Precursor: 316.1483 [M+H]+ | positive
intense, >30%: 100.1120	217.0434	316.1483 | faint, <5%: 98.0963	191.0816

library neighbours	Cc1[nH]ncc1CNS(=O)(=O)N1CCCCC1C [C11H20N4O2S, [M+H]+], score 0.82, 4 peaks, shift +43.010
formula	C17H21N3OS
fragments	217.0434 C11H9N2OS+, 100.1120 C6H14N+
smiles	Cc1ccc(-c2nsc(C(=O)N3CCCC(C)C3)c2N)cc1
instrument	Orbitrap ID-X
collision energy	20% (normalized)
